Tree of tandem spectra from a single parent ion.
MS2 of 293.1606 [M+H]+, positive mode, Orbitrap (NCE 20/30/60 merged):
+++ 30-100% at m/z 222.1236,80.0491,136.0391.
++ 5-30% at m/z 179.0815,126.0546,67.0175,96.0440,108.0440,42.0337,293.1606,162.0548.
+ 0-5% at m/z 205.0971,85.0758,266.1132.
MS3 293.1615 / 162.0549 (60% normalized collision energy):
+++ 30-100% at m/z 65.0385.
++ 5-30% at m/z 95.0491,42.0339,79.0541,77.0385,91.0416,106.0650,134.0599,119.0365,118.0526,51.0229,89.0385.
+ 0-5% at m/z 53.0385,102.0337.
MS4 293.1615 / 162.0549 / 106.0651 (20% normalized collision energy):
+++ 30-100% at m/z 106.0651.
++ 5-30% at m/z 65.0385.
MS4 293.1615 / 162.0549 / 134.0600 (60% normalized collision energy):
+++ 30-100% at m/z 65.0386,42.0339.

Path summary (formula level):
C14H21N4O3+, minus C5H13N3O gives C9H8NO2+, minus C2O2 gives C7H8N+
C14H21N4O3+, minus C5H13N3O gives C9H8NO2+, minus CO gives C8H8NO+
{"formula": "C14H20N4O3", "smiles": "O=C(c1ccn(C)c(=O)c1)N1CCN(C(=O)NCC)CC1"}
